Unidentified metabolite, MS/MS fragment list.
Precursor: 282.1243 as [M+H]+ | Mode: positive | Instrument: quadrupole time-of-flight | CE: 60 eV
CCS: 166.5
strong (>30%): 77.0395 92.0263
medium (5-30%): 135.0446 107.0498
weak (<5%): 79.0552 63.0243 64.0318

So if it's [M+H]+, the molecule itself is 282.1243 - 1.0073 = 281.1170 Da.
Taking C16H15N3O2 from the 22 candidates at 10 ppm (+2.1 ppm error, RDBE 11).
Going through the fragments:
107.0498 C7H7O+, loss of C9H9N3O
79.0552 C6H7+, loss of C10H9N3O2
77.0395 C6H5+, loss of C10H11N3O2; phenyl
Verdict: o1nc(-c2ncccc2CC)nc1-c1ccc(OC)cc1 (formula C16H15N3O2).
